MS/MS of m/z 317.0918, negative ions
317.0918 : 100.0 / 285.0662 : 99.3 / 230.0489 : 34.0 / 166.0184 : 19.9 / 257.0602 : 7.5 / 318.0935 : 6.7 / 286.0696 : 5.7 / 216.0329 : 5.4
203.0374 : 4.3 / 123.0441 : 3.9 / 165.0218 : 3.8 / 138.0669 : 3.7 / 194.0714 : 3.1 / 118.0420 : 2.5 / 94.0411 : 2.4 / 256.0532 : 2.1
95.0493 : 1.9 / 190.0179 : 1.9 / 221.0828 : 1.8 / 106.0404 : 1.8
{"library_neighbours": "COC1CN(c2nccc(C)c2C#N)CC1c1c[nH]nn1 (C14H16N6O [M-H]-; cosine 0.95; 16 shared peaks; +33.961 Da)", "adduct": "[M-H]-", "formula": "C14H15ClN6O", "fragments": "285.0662 C13H10ClN6-, 230.0489 C12H9ClN3-, 216.0329 C11H7ClN3-, 203.0374 C11H8ClN2-, 194.0714 C12H8N3-, 166.0184 C7H5ClN3-, 165.0218 C8H6ClN2-, 138.0669 C6H8N3O-", "smiles": "COC1CN(c2nc(C)c(C#N)cc2Cl)CC1c1c[nH]nn1", "name": "5-chloro-6-[(3S,4S)-3-methoxy-4-(1H-1,2,3-triazol-4-yl)pyrrolidin-1-yl]-2-methylpyridine-3-carbonitrile", "instrument": "Bruker timsTOF Pro 2", "collision_energy": "stepped 20/40/60 eV", "ccs": "186.3"}
